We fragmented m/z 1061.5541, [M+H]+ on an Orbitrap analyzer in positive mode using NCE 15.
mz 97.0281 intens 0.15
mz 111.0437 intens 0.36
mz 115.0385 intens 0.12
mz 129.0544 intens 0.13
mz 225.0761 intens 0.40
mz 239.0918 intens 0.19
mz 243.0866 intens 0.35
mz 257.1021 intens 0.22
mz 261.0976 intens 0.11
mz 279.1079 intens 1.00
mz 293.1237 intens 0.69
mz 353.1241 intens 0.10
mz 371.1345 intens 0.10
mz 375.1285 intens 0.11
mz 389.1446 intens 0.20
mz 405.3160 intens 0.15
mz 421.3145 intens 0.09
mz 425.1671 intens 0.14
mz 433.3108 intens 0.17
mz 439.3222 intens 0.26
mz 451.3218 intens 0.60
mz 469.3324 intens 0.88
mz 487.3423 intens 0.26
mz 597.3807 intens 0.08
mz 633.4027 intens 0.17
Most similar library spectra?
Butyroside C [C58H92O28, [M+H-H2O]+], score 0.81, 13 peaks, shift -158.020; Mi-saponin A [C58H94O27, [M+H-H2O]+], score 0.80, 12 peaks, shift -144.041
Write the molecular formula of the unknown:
C52H84O22
Loss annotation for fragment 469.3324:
C22H40O18
Calc. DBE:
11
Structure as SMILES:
CC1OC(OC2C(O)COC(OC3C(C)OC(OC4C(OC(=O)C56CCC(C)(C)CC5C5=CCC7C8(C)CC(O)C(O)C(C)(CO)C8C(O)CC7(C)C5(C)CC6)OCC(O)C4O)C(O)C3O)C2O)C(O)C(O)C1O
